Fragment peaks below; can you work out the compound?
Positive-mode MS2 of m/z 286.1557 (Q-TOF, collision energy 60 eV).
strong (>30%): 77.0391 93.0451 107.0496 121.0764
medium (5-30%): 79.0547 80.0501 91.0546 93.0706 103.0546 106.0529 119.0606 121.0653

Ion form [M+H]+; neutral M computed as 286.1557 - 1.0073 = 285.1484.
Within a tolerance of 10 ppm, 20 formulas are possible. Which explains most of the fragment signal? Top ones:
C13H20FN3O3 -1.6 ppm, 98%
C16H19N3O2 +2.4 ppm, 98%
C9H16FN9O +7.9 ppm, 98%
C13H23N3O2S -9.4 ppm, 98%
Coverage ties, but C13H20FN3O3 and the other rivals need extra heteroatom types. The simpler C16H19N3O2 is right (+2.4 ppm; RDBE 9).
Reading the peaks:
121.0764 C7H9N2+, loss of C9H11NO2
119.0606 C7H7N2+, loss of C9H13NO2
107.0496 C7H7O+, loss of C9H13N3O
103.0546 C8H7+, loss of C8H13N3O2
93.0451 C5H5N2+, loss of C11H15NO2
91.0546 C7H7+, loss of C9H13N3O2; benzyl/tropylium
77.0391 C6H5+, loss of C10H15N3O2; phenyl
Portions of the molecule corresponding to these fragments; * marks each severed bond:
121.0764 *C(C)c1nccnc1C
119.0606 *C(C)c1nccnc1C
107.0496 *Cc1cccc(O)c1
103.0546 *CCc1cccc(*)c1
Formula C16H19N3O2 - structure c1(C)nccnc1C(C)NC(=O)CCc1cccc(O)c1.
